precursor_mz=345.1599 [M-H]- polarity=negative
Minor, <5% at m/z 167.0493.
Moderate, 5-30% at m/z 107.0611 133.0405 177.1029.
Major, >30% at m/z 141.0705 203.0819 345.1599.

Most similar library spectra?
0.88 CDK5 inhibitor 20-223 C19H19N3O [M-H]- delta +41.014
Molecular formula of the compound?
C22H22N2O2
Major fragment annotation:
203.0819 C11H11N2O2-; 177.1029 C10H13N2O-; 167.0493 C12H7O-; 141.0705 C11H9-; 133.0405 C7H5N2O-; 107.0611 C6H7N2-
SMILES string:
CC(C)C(=O)Nc1cccc(NC(=O)Cc2cccc3ccccc23)c1
Instrument:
Orbitrap ID-X
Energy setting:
stepped or merged NCE 20/30/60
